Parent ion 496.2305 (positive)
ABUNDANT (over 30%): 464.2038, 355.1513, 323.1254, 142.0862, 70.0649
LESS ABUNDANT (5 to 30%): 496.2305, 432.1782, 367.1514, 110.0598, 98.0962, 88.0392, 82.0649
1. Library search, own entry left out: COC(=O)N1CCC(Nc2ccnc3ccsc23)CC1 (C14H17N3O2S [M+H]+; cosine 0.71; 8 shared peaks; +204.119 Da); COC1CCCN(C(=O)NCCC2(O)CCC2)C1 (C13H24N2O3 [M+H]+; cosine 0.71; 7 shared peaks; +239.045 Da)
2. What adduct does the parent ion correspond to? [M+H]+
3. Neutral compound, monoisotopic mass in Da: 495.2230
4. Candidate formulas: C32H33NO2S (0.0 ppm), C24H29N7O5 (+0.4 ppm), C17H34F5N7S2 (-1.0 ppm), C22H39FNO6PS (+2.5 ppm), C22H34FN7OS2 (-3.6 ppm); 111 CHNOPSFCl formulas within 5 ppm
5. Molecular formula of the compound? C24H29N7O5
6. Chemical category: Benzenoids > Benzene and substituted derivatives > Phenylcarbamic acid esters
7. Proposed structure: COC(=O)Nc1ccc(-c2nc(N3CCOCC3)c3cnn(C4CCN(C(=O)OC)CC4)c3n2)cc1
8. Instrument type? Orbitrap ID-X
9. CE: NCE 45
